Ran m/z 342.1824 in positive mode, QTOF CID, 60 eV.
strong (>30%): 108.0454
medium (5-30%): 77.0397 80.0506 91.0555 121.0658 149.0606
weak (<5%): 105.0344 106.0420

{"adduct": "[M+H]+", "formula": "C19H23N3O3", "smiles": "COc1cc(C(=O)N2CCN(C(=O)c3ccn(C)c3)CC2)ccc1C"}
